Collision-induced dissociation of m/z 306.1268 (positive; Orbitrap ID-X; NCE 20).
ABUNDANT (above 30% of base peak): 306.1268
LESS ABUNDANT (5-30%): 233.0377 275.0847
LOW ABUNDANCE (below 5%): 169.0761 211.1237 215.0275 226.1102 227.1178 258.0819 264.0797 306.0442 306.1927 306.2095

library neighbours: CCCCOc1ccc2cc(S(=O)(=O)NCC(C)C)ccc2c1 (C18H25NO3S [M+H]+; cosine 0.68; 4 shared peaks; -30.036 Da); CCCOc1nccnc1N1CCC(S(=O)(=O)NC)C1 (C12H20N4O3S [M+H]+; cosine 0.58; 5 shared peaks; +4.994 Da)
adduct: [M+H]+
formula: C15H19N3O2S
fragments: 275.0847 C14H15N2O2S+; 233.0377 C11H9N2O2S+
class: Organoheterocyclic compounds > Pyridines and derivatives > Pyridinesulfonamides
smiles: CNS(=O)(=O)c1cccnc1Nc1cccc(C(C)C)c1
